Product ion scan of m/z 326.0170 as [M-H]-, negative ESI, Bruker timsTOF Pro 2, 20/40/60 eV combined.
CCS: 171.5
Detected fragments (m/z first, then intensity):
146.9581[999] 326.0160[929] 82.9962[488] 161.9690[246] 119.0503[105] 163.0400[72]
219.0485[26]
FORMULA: C13H13NO5S2
GROUPS: carboxylic acid; phenol; sulfonamide; benzene ring; thiophene
SMILES: O=C(O)C(Cc1ccc(O)cc1)NS(=O)(=O)c1ccsc1
